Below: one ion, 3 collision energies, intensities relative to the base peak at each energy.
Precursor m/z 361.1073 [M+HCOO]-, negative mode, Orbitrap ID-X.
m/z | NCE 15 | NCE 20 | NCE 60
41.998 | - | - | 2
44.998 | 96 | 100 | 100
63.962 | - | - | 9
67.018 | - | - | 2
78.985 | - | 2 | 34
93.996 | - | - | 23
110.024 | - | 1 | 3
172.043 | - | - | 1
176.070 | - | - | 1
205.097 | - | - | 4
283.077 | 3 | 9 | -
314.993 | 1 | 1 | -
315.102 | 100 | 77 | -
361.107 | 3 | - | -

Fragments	315.102 C13H19N2O5S-, 93.996 CH4NO2S-, 78.985 CH3O2S-
Formula	C13H20N2O5S
Smiles	COC1(CNC(=O)c2ccoc2)CCN(S(C)(=O)=O)CC1
